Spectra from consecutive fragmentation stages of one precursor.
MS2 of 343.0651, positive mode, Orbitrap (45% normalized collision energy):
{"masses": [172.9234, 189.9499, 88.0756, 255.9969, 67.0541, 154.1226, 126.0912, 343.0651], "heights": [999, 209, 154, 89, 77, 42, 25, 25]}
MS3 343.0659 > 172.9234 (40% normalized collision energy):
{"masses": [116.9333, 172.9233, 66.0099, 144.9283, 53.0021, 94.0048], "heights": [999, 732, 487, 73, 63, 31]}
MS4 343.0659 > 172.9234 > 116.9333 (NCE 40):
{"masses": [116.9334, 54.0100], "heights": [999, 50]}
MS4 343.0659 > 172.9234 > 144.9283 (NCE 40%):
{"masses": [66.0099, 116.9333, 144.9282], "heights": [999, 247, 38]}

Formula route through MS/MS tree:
C14H20BrN2O3+ -(C9H18N2O)-> C5H2BrO2+ -(C2O2)-> C3H2Br+
C14H20BrN2O3+ -(C9H18N2O)-> C5H2BrO2+ -(CO)-> C4H2BrO+
- In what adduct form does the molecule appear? [M+H]+
- Formula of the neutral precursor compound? C14H19BrN2O3
- Which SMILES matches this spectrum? O=C(NCC1(N2CCOCC2)CCC1)c1ccc(Br)o1
